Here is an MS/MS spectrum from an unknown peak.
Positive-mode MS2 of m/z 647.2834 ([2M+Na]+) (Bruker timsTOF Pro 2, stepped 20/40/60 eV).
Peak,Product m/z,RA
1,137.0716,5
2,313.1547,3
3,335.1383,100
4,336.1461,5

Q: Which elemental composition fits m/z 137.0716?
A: C7H9N2O+
Q: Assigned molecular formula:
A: C18H20N2O3
Q: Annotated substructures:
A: carboxylic acid, amide, nitrile, benzene ring, pyrrolidine
Q: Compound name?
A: rac-(3R,4R)-1-(1-cyanocyclopentanecarbonyl)-4-phenylpyrrolidine-3-carboxylic acid
Q: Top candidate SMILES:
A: N#CC1(C(=O)N2CC(C(=O)O)C(c3ccccc3)C2)CCCC1
